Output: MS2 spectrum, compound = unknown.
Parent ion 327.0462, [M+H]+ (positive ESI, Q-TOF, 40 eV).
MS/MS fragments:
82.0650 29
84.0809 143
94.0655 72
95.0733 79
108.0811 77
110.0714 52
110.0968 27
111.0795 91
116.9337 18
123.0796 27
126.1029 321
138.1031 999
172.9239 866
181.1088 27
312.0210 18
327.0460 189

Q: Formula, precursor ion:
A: C12H16BrN4O2+
Q: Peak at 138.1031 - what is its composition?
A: C7H12N3+
Q: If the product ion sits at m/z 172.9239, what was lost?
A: C7H14N4
Q: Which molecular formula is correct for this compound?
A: C12H15BrN4O2
Q: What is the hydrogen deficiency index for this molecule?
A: 7
Q: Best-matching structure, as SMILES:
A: CC(C)c1nnc(CNC(=O)c2occc2Br)n1C
